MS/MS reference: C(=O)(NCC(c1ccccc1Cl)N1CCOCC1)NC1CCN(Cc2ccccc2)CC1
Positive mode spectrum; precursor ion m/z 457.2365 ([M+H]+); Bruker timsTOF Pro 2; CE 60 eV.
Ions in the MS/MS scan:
88.0758 = 8
91.0548 = 100
118.0654 = 3
119.0733 = 3
145.0526 = 3
154.0425 = 5
162.0112 = 17
174.1279 = 9
180.0216 = 7
217.1337 = 6
